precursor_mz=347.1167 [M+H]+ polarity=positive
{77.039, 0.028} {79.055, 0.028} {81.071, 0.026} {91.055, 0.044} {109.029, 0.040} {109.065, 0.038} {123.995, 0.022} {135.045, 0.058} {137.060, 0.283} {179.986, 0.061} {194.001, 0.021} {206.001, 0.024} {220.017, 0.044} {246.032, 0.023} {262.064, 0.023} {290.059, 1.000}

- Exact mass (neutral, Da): 346.1084
- Candidate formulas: C18H19ClN2O3 (+2.9 ppm), C11H13F3N8O2 (-5.6 ppm), C12H17F2N6O2P (-7.1 ppm); 91 CHNOPSFCl formulas within 10 ppm
- Give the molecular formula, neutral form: C18H19ClN2O3
- rdbe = 10
- Best-matching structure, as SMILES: CC(C)c1ccoc1C(=O)Nc1ccc(Cl)c(C(=O)NC2CC2)c1
- Which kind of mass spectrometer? Bruker timsTOF Pro 2
- Energy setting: stepped 20/40/60 eV
- CCS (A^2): 186.7
